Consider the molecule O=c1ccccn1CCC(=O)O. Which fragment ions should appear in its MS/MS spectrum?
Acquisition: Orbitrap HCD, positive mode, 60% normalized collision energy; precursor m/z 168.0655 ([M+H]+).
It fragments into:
- MEDIUM: 73.028 78.033
- STRONG: 55.018 96.044
